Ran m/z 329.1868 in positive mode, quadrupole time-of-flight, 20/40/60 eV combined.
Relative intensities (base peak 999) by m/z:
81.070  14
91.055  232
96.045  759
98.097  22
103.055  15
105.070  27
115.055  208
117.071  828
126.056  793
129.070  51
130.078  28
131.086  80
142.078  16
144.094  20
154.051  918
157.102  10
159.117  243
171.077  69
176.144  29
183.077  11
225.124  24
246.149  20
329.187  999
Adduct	[M+H]+
Formula	C19H24N2O3
Smiles	Cc1cc(COCC(=O)N2CC(C)(C)CC2c2ccccc2)no1
Name	1-(4,4-dimethyl-2-phenylpyrrolidin-1-yl)-2-[(5-methyl-1,2-oxazol-3-yl)methoxy]ethan-1-one
